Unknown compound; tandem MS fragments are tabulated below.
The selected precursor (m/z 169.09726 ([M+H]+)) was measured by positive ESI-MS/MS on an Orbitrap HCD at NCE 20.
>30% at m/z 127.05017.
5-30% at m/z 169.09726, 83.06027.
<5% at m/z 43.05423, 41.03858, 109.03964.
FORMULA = C8H12N2O2
SMILES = Cc1nn(C(C)C)cc1C(=O)O
NAME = 1-Isopropyl-3-methyl-1H-pyrazole-4-carboxylic acid
